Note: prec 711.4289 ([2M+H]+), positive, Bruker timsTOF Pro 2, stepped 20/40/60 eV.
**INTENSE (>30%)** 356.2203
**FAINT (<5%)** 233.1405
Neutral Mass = 355.2121
Formula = C18H25N7O
Fragments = 356.2203 C18H26N7O+
Smiles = c1(NC2CCN(c3nc(C(=O)NC)nc(C)c3C)C2)ccnc(CC)n1
Name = 4-[(3R)-3-[(2-ethylpyrimidin-4-yl)amino]pyrrolidin-1-yl]-N,5,6-trimethylpyrimidine-2-carboxamide
